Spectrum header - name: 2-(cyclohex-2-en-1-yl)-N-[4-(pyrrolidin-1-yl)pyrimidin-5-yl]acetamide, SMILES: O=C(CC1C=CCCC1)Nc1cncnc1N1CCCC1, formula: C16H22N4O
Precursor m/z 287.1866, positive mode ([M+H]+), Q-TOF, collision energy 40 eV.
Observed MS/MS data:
[81.0699, 74]
[109.0645, 84]
[123.0672, 123]
[135.0673, 158]
[136.0515, 148]
[136.0762, 175]
[163.0623, 314]
[163.1000, 170]
[165.1142, 1000]
[166.1123, 159]
[177.0780, 73]
[178.0856, 254]
[189.1131, 86]
[191.0934, 556]
[205.1091, 171]
[259.1542, 151]
[287.1869, 486]
Ion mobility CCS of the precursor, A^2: 172.0
